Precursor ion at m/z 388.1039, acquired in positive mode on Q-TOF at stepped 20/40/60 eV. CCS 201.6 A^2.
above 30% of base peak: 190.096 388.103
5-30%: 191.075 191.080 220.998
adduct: [M+Na]+
precursor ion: C17H20ClN3NaO4+
fragments: 220.998 C9H7ClNaO3+, 190.096 C8H13N3NaO+
formula: C17H20ClN3O4
rdbe: 9
groups: carboxylic acid; amide; methoxy; benzene ring; pyrazole; aryl chloride
smiles: c1(C(C)C)cc(C(=O)NC(C(=O)O)c2ccc(OC)c(Cl)c2)nn1C
